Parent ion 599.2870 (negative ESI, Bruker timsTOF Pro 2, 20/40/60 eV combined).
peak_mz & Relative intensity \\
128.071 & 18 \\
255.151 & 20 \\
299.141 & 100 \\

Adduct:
[2M-H]-
Which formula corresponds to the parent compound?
C17H20N2O3
IHD?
9
Candidate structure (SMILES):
Cc1cn(CC(=O)N2CCCC(C(=O)O)C2)c2ccccc12
Library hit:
1-[2-(3-methyl-1H-indol-1-yl)acetyl]piperidine-3-carboxylic acid
